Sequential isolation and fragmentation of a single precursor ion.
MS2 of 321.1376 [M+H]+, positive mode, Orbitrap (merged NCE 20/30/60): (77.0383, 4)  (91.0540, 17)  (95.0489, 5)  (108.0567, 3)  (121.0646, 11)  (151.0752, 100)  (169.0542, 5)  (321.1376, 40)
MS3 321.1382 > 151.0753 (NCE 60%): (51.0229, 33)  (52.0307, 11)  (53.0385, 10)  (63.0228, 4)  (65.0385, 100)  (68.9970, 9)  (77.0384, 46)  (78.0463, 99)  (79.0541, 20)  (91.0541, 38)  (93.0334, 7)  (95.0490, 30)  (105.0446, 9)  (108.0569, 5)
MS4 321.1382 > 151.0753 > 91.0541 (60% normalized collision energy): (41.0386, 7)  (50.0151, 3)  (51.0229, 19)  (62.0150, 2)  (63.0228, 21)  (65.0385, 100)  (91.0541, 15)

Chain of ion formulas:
C15H21N4O2S+ -(C6H10N4S)-> C9H11O2+ -(C2H4O2)-> C7H7+
FORMULA: C15H20N4O2S
SMILES: COc1cc(CN2CCN(c3cnsn3)CC2)cc(OC)c1
